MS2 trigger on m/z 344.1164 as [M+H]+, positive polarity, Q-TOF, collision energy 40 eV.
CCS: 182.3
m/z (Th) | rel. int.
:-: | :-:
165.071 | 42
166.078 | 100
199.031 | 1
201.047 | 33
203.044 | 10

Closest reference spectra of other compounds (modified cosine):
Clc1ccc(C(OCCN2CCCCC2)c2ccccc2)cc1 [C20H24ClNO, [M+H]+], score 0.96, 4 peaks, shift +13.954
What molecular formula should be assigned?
C18H18ClN3O2
Determine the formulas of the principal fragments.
201.047 C13H10Cl+; 166.078 C13H10+; 165.071 C13H9+
Write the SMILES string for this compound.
O=C(CNC(c1ccccc1)c1cccc(Cl)c1)N1CCNC1=O
